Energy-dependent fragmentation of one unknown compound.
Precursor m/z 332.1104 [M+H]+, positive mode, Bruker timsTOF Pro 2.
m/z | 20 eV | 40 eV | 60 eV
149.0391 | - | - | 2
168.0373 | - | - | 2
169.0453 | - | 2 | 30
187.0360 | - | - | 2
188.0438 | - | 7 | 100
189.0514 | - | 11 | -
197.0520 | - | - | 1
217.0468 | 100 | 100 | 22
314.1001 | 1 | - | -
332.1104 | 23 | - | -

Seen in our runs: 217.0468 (C13H7F2O+) tops the low-energy scan, 188.0438 (C12H6F2+) tops the high-energy scan.
Which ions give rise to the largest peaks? 217.0468 C13H7F2O+; 189.0514 C12H7F2+; 188.0438 C12H6F2+; 169.0453 C12H6F+
Which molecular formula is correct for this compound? C18H15F2NO3
Identify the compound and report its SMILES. O=C(O)C1CCN(C(=O)c2ccc(-c3ccc(F)cc3)cc2F)C1
